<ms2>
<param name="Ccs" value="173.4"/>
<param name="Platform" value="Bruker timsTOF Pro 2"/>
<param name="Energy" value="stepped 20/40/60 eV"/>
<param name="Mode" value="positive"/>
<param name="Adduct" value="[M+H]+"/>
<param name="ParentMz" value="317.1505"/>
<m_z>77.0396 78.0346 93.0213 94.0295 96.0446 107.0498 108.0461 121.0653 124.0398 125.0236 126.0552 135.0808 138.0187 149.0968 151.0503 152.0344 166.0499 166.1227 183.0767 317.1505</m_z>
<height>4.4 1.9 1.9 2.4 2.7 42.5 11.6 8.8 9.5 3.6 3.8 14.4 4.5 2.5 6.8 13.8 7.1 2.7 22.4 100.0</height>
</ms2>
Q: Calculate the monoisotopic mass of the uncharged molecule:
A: 316.1423
Q: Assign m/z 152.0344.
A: C7H6NO3+
Q: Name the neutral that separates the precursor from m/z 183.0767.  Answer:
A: C9H10O
Q: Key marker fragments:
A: 107.0498 = hydroxybenzyl, 77.0396 = phenyl
Q: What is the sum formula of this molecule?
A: C17H20N2O4
Q: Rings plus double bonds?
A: 9
Q: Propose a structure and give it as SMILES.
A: COc1cc(=O)[nH]cc1C(=O)N(C)C(C)Cc1ccc(O)cc1
